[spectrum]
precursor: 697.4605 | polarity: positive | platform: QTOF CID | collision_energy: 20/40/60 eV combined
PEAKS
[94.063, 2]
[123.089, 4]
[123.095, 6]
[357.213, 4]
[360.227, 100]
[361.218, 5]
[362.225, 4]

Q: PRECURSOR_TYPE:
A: [2M+Na]+
Q: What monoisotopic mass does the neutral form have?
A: 337.2365
Q: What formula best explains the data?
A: C18H31N3O3
Q: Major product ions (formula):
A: 123.089 C5H12N2Na+
Q: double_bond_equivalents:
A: 5
Q: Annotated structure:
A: CC(=O)NC1CCCN(C(=O)CN2CCC3(CCOCC3)CC2)C1
